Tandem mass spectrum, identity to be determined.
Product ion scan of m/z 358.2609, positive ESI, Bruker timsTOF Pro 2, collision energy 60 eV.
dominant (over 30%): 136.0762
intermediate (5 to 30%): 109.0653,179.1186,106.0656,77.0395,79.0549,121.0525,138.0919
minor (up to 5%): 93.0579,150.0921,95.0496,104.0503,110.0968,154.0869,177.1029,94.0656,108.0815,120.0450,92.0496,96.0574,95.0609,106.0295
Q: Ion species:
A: [M+H]+
Q: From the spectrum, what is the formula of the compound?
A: C20H31N5O
Q: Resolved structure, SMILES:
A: CN(Cc1cc(OC)cc(C)n1)CC1CCCN(C)C1c1ccnn1C
